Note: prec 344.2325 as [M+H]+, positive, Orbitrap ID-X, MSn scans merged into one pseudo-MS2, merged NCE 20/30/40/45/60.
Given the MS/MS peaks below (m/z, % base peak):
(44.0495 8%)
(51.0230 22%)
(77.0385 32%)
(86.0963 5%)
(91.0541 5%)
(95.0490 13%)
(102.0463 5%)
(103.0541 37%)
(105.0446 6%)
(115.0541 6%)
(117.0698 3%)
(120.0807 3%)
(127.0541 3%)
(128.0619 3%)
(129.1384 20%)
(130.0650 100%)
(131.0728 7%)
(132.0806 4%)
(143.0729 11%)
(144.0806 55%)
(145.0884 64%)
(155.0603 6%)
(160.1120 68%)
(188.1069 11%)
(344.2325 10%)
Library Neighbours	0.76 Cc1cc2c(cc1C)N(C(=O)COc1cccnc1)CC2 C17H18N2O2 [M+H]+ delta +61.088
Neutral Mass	343.2260
Candidate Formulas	C10H27F2N9O2 (-1.0 ppm), C15H29F4N3O (+1.6 ppm), C20H29N3O2 (-2.2 ppm), C13H26FN9O (+2.3 ppm), C11H31FN7O2P (-2.5 ppm); 11 CHNOPSFCl formulas within 5 ppm
Formula	C20H29N3O2
Class	Organic acids and derivatives > Carboxylic acids and derivatives > Amino acids, peptides, and analogues
Smiles	CCCN1CCN(C(=O)CN2C(=O)C(C)(C)c3cc(C)ccc32)CC1
Name	3,3,5-TRIMETHYL-1-[2-OXO-2-(4-PROPYLPIPERAZIN-1-YL)ETHYL]-2,3-DIHYDRO-1H-INDOL-2-ONE
